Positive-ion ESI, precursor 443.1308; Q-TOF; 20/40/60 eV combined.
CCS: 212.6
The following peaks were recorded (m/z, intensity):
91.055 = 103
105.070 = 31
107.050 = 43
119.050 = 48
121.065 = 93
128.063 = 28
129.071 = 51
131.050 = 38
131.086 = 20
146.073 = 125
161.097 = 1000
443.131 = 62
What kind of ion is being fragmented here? [M+H]+. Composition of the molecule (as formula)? C22H23ClN4O2S. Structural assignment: COc1ccc(C(NC(=O)CSc2nnc(-c3ccc(Cl)cc3)n2C)C2CC2)cc1.
